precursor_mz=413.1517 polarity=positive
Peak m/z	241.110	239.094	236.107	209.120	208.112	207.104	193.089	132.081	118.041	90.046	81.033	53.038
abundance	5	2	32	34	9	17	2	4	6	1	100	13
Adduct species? [M+H]+
Neutral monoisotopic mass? 412.1457
Elemental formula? C22H24N2O4S
Q: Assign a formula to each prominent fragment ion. 236.107 C16H14NO+; 81.033 C5H5O+; 53.038 C4H5+
Candidate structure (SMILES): O=S(C)(=O)N(Cc1ccc(C(=O)NCc2ccco2)cc1)c1ccc(C)c(C)c1
Instrument: Orbitrap ID-X
Which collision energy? NCE 60
